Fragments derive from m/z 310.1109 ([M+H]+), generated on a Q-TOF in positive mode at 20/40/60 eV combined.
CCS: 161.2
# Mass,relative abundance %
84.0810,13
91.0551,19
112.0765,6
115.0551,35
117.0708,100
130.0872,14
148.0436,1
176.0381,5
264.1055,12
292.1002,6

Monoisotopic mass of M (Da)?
309.1035
State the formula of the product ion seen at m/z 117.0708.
C9H9+
Loss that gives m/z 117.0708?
C6H11NO4S
Any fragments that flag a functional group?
91.0551 = benzyl/tropylium; 84.0810 = tetrahydropyridinium (piperidine type)
Which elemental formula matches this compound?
C15H19NO4S
Does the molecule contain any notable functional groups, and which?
carboxylic acid, sulfonamide, benzene ring, piperidine
Compound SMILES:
O=C(O)C1CCCN(S(=O)(=O)C2Cc3ccccc3C2)C1
Structure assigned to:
(3R)-1-(2,3-dihydro-1H-indene-2-sulfonyl)piperidine-3-carboxylic acid
